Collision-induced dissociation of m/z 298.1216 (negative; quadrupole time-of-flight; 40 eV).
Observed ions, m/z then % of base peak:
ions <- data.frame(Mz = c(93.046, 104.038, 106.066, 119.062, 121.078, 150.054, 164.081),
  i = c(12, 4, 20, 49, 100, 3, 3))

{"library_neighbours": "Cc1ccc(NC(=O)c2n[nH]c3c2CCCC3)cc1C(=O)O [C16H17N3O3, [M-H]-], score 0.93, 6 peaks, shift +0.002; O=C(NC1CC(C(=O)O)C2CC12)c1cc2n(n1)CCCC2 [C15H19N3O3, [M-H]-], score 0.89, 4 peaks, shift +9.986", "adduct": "[M-H]-", "formula": "C16H17N3O3", "rdbe": "10", "smiles": "Cc1ccc(NC(=O)c2cnn3c2CCCC3)cc1C(=O)O"}
